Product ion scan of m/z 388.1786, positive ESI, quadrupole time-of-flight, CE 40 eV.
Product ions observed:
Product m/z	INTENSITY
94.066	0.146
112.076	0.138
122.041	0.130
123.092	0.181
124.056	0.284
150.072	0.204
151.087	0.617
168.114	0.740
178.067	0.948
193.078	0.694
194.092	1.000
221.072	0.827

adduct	[M+H]+
formula	C19H22FN5O3
smiles	Cc1noc(C2CCN(C(=O)NC3CCN(c4ccccc4F)C3=O)CC2)n1
name	N-[1-(2-fluorophenyl)-2-oxopyrrolidin-3-yl]-4-(3-methyl-1,2,4-oxadiazol-5-yl)piperidine-1-carboxamide
